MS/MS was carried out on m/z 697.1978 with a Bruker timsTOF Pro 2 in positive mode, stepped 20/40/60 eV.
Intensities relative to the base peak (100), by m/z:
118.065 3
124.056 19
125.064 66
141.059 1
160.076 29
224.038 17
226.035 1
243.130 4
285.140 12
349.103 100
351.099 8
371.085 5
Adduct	[2M+H]+
Formula	C17H17FN2O3S
Precursor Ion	C34H35F2N4O6S2+
Groups	amide; aniline nitrogen; sulfonamide; benzene ring; aryl fluoride
Smiles	CC(=O)N1CCc2ccc(S(=O)(=O)Nc3ccc(F)cc3C)cc21
